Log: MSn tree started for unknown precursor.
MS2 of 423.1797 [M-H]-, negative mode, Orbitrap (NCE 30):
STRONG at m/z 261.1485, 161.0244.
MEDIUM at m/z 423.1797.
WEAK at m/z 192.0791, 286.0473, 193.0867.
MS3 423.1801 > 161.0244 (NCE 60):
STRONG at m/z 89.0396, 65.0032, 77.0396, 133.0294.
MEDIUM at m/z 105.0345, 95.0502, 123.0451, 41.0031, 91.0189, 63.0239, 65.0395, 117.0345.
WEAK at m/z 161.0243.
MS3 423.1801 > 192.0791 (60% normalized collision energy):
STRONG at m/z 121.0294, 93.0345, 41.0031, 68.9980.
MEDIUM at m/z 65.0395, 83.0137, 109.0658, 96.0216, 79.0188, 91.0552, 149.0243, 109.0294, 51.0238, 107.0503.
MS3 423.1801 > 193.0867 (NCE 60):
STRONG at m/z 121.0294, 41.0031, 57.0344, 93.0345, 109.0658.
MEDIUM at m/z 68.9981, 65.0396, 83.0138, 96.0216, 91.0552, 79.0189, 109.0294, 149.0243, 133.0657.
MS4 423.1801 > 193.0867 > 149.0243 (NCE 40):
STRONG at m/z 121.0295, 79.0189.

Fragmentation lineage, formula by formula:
C25H27O6- -(C16H22O3)-> C9H5O3-
C25H27O6- -(C14H15O3)-> C11H12O3-
C25H27O6- -(C14H14O3)-> C11H13O3- -(C3H8)-> C8H5O3-
{"formula": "C25H28O6", "class": "Phenylpropanoids and polyketides > Isoflavonoids > Isoflavans", "name": "Orientanol E", "smiles": "C(Cc1c(O)c(CC=C(C)C)c2c(c1O)C(=O)C(c1ccc(O)cc1O)CO2)=C(C)C"}
